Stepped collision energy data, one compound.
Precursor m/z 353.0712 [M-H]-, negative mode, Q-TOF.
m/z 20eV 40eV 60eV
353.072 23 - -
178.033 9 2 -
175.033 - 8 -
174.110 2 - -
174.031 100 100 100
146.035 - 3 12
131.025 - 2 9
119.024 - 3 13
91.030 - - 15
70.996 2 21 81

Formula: C17H14N4O3S
Smiles: Cc1ccc(-c2nc(C)c(C(=O)Nc3ccc4[nH]c(=O)[nH]c4c3)s2)o1
Name: 4-methyl-2-(5-methylfuran-2-yl)-N-(2-oxo-2,3-dihydro-1H-1,3-benzodiazol-5-yl)-1,3-thiazole-5-carboxamide
